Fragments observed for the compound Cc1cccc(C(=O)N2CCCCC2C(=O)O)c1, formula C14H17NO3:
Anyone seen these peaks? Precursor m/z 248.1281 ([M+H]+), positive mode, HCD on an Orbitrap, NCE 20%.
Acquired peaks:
m/z 248.1274 (4) / m/z 202.1220 (6) / m/z 119.0486 (100) / m/z 84.0803 (16)
